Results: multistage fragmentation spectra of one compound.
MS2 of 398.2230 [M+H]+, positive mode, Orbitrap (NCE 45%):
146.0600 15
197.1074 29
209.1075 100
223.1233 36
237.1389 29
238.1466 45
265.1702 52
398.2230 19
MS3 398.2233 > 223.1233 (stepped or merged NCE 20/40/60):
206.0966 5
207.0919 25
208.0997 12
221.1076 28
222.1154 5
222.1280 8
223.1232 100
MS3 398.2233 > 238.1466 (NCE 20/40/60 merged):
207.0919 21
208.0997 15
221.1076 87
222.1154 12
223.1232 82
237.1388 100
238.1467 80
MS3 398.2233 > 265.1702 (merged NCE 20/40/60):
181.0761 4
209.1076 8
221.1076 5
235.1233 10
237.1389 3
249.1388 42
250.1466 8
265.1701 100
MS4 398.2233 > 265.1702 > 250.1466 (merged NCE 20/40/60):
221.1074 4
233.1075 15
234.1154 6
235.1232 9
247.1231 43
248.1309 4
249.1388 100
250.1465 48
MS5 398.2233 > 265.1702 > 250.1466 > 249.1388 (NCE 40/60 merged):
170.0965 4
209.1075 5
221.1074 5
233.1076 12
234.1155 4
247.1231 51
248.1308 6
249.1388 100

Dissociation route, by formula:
C26H28N3O+ -(C11H13NO)-> C15H15N2+
C26H28N3O+ -(C10H10NO)-> C16H18N2+
C26H28N3O+ -(C8H7NO)-> C18H21N2+ -(CH3)-> C17H18N2+ -(H)-> C17H17N2+
{"formula": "C26H27N3O", "smiles": "CC1(C)CCN(CCOc2ccc3[nH]ccc3c2)c2ccc(-c3cccnc3)cc21", "name": "STAT5-IN-2"}
